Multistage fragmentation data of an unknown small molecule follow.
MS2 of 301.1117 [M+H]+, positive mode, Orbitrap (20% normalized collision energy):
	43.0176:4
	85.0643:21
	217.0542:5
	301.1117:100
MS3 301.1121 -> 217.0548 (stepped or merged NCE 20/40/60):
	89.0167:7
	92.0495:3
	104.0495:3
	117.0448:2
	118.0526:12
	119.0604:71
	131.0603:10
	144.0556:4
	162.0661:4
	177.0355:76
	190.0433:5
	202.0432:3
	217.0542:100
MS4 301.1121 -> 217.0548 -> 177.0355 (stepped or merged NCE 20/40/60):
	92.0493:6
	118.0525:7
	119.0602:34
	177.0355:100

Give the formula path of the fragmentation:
C15H17N4OS+ -(C5H8O)-> C10H9N4S+ -(C2H2N)-> C8H7N3S+
{"formula": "C15H16N4OS", "smiles": "N#CCSc1nc(NCC2CCCO2)c2ccccc2n1"}
